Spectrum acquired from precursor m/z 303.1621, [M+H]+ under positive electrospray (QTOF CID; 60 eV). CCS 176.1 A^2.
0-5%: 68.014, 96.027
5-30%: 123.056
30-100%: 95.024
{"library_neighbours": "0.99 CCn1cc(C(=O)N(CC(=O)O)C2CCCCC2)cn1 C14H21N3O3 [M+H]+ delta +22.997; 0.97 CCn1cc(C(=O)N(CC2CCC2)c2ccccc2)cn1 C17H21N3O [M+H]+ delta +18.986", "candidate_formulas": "C8H21ClF2N8 (+0.8 ppm), C16H19FN4O (+1.8 ppm), C15H23FO5 (+6.2 ppm), C18H22O4 (+10.0 ppm); 25 CHNOPSFCl formulas within 10 ppm", "formula": "C16H19FN4O", "smiles": "CCn1cc(C(=O)N2CCN(c3ccc(F)cc3)CC2)cn1", "name": "1-(1-ethyl-1H-pyrazole-4-carbonyl)-4-(4-fluorophenyl)piperazine"}
